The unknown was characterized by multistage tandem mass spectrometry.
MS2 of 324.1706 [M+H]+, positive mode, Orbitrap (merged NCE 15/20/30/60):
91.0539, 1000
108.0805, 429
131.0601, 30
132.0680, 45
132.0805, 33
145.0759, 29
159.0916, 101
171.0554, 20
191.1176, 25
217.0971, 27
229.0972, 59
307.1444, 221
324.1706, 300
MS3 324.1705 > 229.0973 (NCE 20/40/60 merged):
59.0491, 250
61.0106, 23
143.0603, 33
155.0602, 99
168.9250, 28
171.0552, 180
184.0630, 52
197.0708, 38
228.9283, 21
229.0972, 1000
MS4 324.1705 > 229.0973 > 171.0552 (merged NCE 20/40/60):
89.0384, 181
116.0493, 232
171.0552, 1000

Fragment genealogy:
C19H22N3O2+ -(C6H9N)-> C13H13N2O2+ -(C3H6O)-> C10H7N2O+
Formula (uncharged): C19H21N3O2
Proposed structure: COCCn1ccc2c(NC(=O)NCc3ccccc3)cccc21
